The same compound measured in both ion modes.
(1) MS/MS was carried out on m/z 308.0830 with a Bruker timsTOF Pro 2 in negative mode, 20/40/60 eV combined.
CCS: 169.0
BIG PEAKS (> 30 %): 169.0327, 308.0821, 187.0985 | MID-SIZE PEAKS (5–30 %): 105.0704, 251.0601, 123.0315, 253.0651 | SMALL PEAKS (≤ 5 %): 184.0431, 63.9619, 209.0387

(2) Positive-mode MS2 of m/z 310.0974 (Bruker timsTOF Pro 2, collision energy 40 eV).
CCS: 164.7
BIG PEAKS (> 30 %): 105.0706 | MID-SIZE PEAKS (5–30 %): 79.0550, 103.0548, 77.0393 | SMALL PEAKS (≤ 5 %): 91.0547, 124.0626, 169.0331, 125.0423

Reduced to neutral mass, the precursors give 309.0903 from 308.0830 as [M-H]-; 309.0901 from 310.0974 as [M+H]+.
FORMULA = C12H15N5O3S
FRAGMENTS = from the [M-H]- precursor, 251.0601 C10H11N4O2S-, 184.0431 C8H10NO2S-, 169.0327 C8H9O2S-, 123.0315 C4H3N4O-, 105.0704 C8H9-
SMILES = CNC(=O)c1nn[nH]c1NS(=O)(=O)c1ccc(C)cc1C
NAME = 5-(2,4-dimethylbenzenesulfonamido)-N-methyl-1H-1,2,3-triazole-4-carboxamide
